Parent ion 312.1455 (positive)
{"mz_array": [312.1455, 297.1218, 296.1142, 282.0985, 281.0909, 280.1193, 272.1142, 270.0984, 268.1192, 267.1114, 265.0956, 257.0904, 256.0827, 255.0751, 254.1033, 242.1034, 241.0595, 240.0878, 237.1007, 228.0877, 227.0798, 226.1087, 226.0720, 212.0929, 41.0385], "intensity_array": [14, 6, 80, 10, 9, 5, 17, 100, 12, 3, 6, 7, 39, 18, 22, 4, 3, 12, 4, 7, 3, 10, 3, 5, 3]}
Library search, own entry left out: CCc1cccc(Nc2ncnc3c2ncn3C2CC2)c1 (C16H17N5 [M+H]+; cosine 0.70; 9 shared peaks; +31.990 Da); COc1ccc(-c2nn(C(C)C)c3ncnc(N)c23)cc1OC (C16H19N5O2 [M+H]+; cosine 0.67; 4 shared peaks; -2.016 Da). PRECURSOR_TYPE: [M+H]+. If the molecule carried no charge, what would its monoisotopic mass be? 311.1382. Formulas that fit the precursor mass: C16H17N5O2 (0.0 ppm), C13H21ClF3N3 (+2.0 ppm), C13H26FNO2S2 (-2.2 ppm), C11H20F3N5S (-3.0 ppm); 14 CHNOPSFCl formulas within 5 ppm. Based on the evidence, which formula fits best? C16H17N5O2. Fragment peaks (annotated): 296.1142 C15H14N5O2+; 270.0984 C13H12N5O2+; 256.0827 C12H10N5O2+; 255.0751 C12H9N5O2+; 254.1033 C13H12N5O+. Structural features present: methoxy; aniline nitrogen; benzene ring; imidazole; pyrimidine. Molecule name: 9-cyclopropyl-N-(3,5-dimethoxyphenyl)-9H-purin-6-amine. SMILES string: COc1cc(Nc2ncnc3c2ncn3C2CC2)cc(OC)c1. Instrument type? Orbitrap ID-X. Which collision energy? NCE 60%.
